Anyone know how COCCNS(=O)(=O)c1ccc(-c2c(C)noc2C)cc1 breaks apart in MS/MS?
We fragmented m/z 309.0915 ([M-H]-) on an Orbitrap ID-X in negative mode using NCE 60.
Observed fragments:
mz_values = [64.970, 171.068, 63.962, 130.065, 157.053, 172.076, 173.047, 195.011]
intensity_values = [100, 60, 51, 42, 37, 28, 23, 22]
